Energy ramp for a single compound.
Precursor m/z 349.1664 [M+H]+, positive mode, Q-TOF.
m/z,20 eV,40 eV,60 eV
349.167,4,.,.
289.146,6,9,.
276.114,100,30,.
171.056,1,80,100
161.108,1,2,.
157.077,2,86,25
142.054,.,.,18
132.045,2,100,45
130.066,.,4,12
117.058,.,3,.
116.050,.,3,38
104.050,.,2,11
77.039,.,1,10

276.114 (C17H14N3O+) is most intense at low collision energy but is overtaken by 171.056 (C10H7N2O+) at high collision energy.
Formula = C20H20N4O2
Smiles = c1ccc(-n2ccc(C(=O)Nc3ccccc3CN(C)C(C)=O)n2)cc1
Name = N-{2-[(N-methylacetamido)methyl]phenyl}-1-phenyl-1H-pyrazole-3-carboxamide
